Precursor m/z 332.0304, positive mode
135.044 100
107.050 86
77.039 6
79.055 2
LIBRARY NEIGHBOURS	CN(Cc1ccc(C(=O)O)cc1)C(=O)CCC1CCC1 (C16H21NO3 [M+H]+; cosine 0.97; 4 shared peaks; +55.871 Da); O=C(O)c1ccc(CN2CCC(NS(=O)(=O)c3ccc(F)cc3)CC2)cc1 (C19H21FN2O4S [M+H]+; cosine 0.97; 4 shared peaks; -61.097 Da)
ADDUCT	[M+H]+
CANDIDATE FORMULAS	C10H10F4NO5P (-0.4 ppm), C9H13Cl2F2N5S (-1.7 ppm), C14H9ClF3NO3 (+2.5 ppm), C9H10Cl2F3N5O (+5.1 ppm), C16H6N5O2P (-8.4 ppm); 99 CHNOPSFCl formulas within 10 ppm
FORMULA	C14H9ClF3NO3
PRECURSOR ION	C14H10ClF3NO3+
FRAGMENTS	135.044 C8H7O2+, 107.050 C7H7O+, 77.039 C6H5+
DIAGNOSTIC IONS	77.039 = phenyl
SMILES	O=C(O)c1ccc(Cn2cc(C(F)(F)F)cc(Cl)c2=O)cc1
INSTRUMENT	Bruker timsTOF Pro 2
COLLISION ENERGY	40 eV
